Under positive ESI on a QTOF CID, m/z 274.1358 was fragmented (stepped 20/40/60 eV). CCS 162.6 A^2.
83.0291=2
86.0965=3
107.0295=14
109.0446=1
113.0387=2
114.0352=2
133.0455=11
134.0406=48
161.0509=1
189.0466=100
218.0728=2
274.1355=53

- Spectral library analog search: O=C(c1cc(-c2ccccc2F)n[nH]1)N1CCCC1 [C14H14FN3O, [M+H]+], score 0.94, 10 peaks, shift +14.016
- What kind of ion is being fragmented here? [M+H]+
- Give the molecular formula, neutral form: C15H16FN3O
- Which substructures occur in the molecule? amide; benzene ring; pyrazole; aryl fluoride
- Top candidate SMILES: CC1(C)CN(C(=O)c2cc(-c3ccccc3F)n[nH]2)C1
